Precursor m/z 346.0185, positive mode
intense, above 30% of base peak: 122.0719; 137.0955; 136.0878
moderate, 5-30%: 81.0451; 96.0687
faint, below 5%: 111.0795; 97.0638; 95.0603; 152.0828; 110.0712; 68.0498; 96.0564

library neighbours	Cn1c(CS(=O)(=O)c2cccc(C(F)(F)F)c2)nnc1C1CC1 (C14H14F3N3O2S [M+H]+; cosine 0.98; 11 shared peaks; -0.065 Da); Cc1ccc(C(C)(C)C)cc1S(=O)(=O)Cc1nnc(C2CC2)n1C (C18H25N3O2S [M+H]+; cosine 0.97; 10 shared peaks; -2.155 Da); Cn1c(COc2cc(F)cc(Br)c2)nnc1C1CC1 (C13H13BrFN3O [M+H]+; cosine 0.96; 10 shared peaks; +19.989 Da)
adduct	[M+H]+
formula	C13H13Cl2N3O2S
precursor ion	C13H14Cl2N3O2S+
smiles	c1(C2CC2)nnc(CS(=O)(=O)c2ccc(Cl)c(Cl)c2)n1C
instrument	Bruker timsTOF Pro 2
collision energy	40 eV
ccs	178.6
